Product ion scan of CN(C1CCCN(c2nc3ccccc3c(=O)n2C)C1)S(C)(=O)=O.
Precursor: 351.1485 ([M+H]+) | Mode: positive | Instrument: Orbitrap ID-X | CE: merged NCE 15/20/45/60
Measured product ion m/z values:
30-100%: 351.1485; 159.0552
5-30%: 214.0973; 188.0818; 242.1286; 200.0818; 82.0650; 158.0600
0-5%: 132.0444; 96.0807; 186.0663; 67.0541
